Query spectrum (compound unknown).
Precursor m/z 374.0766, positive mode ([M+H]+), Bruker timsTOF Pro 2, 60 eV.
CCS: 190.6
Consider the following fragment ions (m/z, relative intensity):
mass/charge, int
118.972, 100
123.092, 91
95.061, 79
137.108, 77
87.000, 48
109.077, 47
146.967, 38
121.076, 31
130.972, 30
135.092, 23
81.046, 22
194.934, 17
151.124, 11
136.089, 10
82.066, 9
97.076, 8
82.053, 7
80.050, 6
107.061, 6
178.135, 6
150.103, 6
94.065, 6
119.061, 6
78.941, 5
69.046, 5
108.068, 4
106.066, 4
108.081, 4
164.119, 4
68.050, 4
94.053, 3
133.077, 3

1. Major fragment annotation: 123.092 C7H11N2+; 118.972 C4H4ClS+; 95.061 C5H7N2+
2. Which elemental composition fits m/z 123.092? C7H11N2+
3. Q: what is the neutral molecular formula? C15H20ClN3O2S2
4. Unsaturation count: 7
5. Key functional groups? sulfonamide; piperidine; thiophene; pyrazole; aryl chloride
6. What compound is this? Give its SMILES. CCn1nccc1C1CCN(S(=O)(=O)c2cc(C)c(Cl)s2)CC1
